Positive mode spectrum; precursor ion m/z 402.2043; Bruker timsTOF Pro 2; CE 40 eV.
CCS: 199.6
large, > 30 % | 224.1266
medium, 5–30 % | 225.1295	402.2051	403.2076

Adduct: [M+Na]+
Formula: C24H29NO3
Fragments: 224.1266 C10H19NNaO3+
Smiles: CCOC(CC(=O)NCC1CC2c3ccccc3C1c1ccccc12)OCC
